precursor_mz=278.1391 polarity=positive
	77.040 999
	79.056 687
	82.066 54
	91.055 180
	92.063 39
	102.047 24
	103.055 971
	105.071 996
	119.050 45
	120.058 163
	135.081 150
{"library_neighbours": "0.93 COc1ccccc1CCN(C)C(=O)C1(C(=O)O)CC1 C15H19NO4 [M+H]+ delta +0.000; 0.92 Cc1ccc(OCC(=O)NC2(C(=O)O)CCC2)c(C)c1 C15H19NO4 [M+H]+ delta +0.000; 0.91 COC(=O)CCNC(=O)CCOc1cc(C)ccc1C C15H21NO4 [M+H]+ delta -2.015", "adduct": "[M+H]+", "formula": "C15H19NO4", "fragments": "105.071 C8H9+, 103.055 C8H7+, 91.055 C7H7+, 79.056 C6H7+, 77.040 C6H5+", "diagnostic_ions": "91.055 = benzyl/tropylium; 77.040 = phenyl", "smiles": "O=C(COc1ccccc1CC)NC1(C(=O)O)CCC1", "instrument": "Bruker timsTOF Pro 2", "collision_energy": "60 eV", "ccs": "164.4"}
